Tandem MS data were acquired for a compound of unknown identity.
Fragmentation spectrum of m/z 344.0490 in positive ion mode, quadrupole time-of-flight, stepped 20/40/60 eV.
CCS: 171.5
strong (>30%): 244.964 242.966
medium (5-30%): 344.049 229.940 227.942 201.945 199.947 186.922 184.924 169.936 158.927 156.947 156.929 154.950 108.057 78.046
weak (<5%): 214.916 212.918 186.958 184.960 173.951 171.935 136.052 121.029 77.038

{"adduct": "[M+H]+", "formula": "C14H18BrNO4", "smiles": "O(C)c1c(Br)cc(OC)cc1C(=O)NCC1CCCO1"}
